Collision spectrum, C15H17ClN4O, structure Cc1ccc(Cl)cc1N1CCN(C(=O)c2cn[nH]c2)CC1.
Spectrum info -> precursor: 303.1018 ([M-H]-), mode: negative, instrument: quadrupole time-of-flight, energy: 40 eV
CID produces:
strong (>30%): 303.1032
medium (5-30%): 94.0179 136.0507 140.0271 150.0670 209.0859
weak (<5%): 67.0305 95.0255
